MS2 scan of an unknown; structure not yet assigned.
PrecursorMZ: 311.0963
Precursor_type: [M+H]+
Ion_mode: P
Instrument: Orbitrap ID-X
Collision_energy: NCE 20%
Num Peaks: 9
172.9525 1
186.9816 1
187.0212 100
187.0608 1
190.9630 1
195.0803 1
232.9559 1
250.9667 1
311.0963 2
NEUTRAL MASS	310.0888
PRECURSOR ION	C16H15N4OS+
FRAGMENTS	187.0212 C11H7OS+
FORMULA	C16H14N4OS
RDBE	12
GROUPS	amide, benzene ring, thiophene
SMILES	O=C(c1ccc(-c2cccs2)cc1)N1CC(n2ccnn2)C1
